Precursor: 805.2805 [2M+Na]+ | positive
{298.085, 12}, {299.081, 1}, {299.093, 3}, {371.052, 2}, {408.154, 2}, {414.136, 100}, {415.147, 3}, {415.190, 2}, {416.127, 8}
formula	C21H21N5OS
fragments	414.136 C21H21N5NaOS+
smiles	c1ccc(Cn2c(SCc3cccc(C#N)c3)nnc2N2CCOCC2)cc1
instrument	Bruker timsTOF Pro 2
collision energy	20/40/60 eV combined
ccs	276.0
